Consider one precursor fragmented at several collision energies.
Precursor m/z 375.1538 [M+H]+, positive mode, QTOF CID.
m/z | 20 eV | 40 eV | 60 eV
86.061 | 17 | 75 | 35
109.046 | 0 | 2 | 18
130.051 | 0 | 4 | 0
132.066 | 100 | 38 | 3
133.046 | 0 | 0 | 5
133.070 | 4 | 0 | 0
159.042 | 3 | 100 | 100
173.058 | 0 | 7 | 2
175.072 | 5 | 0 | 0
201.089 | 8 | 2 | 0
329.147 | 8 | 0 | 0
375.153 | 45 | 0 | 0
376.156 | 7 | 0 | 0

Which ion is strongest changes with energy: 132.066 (C5H10NO3+) at the low end, 159.042 (C8H6F3+) at the high end.
{"formula": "C17H21F3N2O4", "smiles": "CC(C)C(NC(=O)N1CCOC(C(=O)O)C1)c1ccc(C(F)(F)F)cc1"}
